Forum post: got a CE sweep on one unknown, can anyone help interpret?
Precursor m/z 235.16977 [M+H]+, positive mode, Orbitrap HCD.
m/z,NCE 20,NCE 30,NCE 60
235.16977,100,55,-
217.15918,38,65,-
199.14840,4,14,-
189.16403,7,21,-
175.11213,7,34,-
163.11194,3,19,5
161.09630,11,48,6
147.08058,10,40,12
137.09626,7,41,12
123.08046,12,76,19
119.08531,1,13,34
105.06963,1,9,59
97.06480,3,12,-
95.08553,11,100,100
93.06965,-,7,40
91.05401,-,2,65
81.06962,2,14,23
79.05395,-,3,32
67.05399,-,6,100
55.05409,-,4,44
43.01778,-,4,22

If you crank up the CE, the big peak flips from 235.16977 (C15H23O2+) to 67.05399 (C5H7+).
Peak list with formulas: 217.15918 C15H21O+, 199.14840 C15H19+, 189.16403 C14H21+, 175.11213 C12H15O+, 163.11194 C11H15O+, 161.09630 C11H13O+, 147.08058 C10H11O+, 137.09626 C9H13O+
Which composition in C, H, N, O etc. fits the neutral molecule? C15H22O2
Class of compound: Lipids and lipid-like molecules > Prenol lipids > Sesquiterpenoids
NP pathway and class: Terpenoids; Sesquiterpenoids; Eremophilane sesquiterpenoids
Proposed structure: O=C1C=C2CCC(O)C(C)C2(C)CC1=C(C)C
Library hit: Isopetasol
The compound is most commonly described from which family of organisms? Asteraceae
